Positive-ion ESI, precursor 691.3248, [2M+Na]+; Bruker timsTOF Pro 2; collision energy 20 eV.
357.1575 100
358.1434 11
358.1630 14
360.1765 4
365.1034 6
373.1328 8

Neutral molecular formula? C21H22N2O2
